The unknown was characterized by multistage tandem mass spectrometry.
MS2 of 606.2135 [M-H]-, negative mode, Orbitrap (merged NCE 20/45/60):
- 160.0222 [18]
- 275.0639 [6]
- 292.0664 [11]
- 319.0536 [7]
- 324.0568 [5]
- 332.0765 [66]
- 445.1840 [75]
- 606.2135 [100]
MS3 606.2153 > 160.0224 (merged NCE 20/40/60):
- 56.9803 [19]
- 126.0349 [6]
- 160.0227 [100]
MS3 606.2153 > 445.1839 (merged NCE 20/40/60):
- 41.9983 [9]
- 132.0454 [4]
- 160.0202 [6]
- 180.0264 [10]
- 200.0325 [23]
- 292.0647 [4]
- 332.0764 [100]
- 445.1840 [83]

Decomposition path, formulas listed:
C32H31F3N5O2S- -(C23H25F3N4O2)-> C9H6NS-
{"formula": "C32H32F3N5O2S", "class": "Benzene and substituted derivatives / Anilides", "name": "ALW-II-41-27", "smiles": "CCN1CCN(Cc2ccc(NC(=O)c3ccc(C)c(NC(=O)c4cncc(-c5cccs5)c4)c3)cc2C(F)(F)F)CC1"}
